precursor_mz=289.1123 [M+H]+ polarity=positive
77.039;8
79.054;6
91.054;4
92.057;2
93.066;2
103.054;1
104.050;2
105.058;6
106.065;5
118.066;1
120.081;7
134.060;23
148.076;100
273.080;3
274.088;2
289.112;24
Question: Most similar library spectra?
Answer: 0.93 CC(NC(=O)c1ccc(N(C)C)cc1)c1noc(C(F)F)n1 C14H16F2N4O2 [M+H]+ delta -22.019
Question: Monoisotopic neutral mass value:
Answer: 288.1045
Question: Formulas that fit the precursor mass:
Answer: C14H16N4OS (+1.9 ppm), C10H21FO6S (+2.6 ppm), C12H23Cl2FO2 (-3.1 ppm), C8H16ClF3N6 (-9.3 ppm); 37 CHNOPSFCl formulas within 10 ppm
Question: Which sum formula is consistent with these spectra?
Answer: C14H16N4OS
Question: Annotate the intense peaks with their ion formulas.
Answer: 148.076 C9H10NO+, 134.060 C8H8NO+, 120.081 C8H10N+, 79.054 C6H7+, 77.039 C6H5+
Question: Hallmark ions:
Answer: 77.039 = phenyl
Question: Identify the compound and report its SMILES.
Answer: CN(C)c1ccc(C(=O)Nc2nnc(C3CC3)s2)cc1
Question: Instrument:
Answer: Bruker timsTOF Pro 2
Question: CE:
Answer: 20/40/60 eV combined
Question: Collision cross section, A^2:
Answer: 169.3
